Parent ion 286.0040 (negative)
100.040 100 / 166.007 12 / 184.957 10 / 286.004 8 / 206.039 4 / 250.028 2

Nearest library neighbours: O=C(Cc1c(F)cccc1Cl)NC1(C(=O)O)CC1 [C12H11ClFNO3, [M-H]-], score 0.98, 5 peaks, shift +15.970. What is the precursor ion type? [M-H]-. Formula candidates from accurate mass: C12H11Cl2NO3 (-1.1 ppm), C11H2F5N3O (-1.8 ppm), C13H6ClF4N (-4.2 ppm); 50 CHNOPSFCl formulas within 10 ppm. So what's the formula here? C12H11Cl2NO3. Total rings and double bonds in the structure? 7. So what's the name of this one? 1-[2-(2,6-dichlorophenyl)acetamido]cyclopropane-1-carboxylic acid. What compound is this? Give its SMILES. O=C(Cc1c(Cl)cccc1Cl)NC1(C(=O)O)CC1. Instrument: Bruker timsTOF Pro 2. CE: stepped 20/40/60 eV. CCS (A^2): 165.3.
